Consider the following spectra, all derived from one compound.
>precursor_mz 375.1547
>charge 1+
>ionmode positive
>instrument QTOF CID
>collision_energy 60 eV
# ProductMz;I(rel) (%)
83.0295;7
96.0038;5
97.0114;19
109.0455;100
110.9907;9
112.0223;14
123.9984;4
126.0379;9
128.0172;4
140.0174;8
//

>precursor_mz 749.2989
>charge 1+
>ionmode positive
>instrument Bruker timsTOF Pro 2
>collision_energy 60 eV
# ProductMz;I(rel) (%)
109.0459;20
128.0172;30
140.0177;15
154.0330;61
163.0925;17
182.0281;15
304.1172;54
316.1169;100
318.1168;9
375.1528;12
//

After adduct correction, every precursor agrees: 374.1474 from 375.1547 as [M+H]+; 374.1458 from 749.2989 as [2M+H]+.
MolecularFormula: C20H23FN2O2S. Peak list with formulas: from the [2M+H]+ precursor, 316.1169 C18H19FNOS+. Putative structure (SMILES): CC(=O)NCc1ccc(C(=O)NCC2(c3ccc(F)cc3)CCCC2)s1.
